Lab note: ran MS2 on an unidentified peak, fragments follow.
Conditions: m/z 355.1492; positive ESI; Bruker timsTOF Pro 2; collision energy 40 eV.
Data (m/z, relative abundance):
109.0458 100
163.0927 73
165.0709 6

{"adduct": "[M+H]+", "formula": "C17H23FN2O3S", "smiles": "CS(=O)(=O)NC1CCN(C(=O)C2(c3ccccc3F)CCCC2)C1"}
